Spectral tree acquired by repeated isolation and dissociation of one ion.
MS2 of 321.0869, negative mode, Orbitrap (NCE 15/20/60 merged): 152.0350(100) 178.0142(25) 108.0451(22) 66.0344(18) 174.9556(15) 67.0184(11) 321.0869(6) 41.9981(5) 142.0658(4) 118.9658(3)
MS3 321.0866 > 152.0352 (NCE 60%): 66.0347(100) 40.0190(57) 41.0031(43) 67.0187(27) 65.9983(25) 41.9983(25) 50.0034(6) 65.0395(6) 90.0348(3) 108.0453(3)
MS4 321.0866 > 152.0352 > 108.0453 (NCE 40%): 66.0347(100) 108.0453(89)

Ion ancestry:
C18H13N2O4- -(C11H7NO)-> C7H6NO3- -(CO2)-> C6H6NO-
adduct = [M-H]-
formula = C18H14N2O4
name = FzM1.8
smiles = O=C(Nc1cc(O)cc(C(=O)O)c1)Nc1ccc2ccccc2c1
